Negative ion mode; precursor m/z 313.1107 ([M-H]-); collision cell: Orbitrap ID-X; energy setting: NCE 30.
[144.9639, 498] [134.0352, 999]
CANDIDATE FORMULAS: C10H23ClN4O3S (+0.1 ppm), C16H15FN4O2 (+0.2 ppm), C17H19N2O2P (-1.4 ppm), C15H22O5S (-2.6 ppm), C13H16F2N4O3 (-3.4 ppm); 21 CHNOPSFCl formulas within 5 ppm
FORMULA: C16H15FN4O2
PRECURSOR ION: C16H14FN4O2-
RDBE: 11
GROUPS: amide, benzene ring, pyrazole, aryl fluoride
SMILES: O=C(CCn1ccn2nccc2c1=O)NCc1ccc(F)cc1
NAME: N-[(4-fluorophenyl)methyl]-3-{4-oxo-4H,5H-pyrazolo[1,5-a]pyrazin-5-yl}propanamide
